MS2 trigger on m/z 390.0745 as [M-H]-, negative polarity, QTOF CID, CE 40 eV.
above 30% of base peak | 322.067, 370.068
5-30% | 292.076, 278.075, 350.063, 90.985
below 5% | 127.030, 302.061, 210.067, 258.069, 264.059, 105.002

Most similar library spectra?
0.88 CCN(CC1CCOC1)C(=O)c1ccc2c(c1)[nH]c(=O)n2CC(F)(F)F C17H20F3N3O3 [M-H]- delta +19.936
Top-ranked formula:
C15H16F3N3O4S
Calc. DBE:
8
Elucidated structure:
CC1CN(C(=O)c2ccc3[nH]c(=O)n(CC(F)(F)F)c3c2)CCS1(=O)=O
